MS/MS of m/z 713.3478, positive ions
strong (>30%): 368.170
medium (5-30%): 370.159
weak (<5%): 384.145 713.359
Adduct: [2M+Na]+
Formula: C17H23N5O3
Precursor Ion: C34H46N10NaO6+
Fragments: 368.170 C17H23N5NaO3+
Instrument: Bruker timsTOF Pro 2
Collision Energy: 20/40/60 eV combined
Ccs: 264.9
